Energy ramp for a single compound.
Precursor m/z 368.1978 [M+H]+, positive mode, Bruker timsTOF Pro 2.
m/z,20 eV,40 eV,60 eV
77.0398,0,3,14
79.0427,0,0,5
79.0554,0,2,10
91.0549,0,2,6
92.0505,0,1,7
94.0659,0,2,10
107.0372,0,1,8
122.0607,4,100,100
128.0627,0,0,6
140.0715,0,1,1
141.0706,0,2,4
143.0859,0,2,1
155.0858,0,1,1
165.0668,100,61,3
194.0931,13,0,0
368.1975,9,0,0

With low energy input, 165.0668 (C8H9N2O2+) is the prominent product ion; with high energy input, 122.0607 (C7H8NO+) is.
{"formula": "C21H25N3O3", "smiles": "COc1cccc(CNC(=O)N2CC3(CCOCC3)C2c2ccccc2)n1", "name": "N-[(6-methoxypyridin-2-yl)methyl]-1-phenyl-7-oxa-2-azaspiro[3.5]nonane-2-carboxamide"}
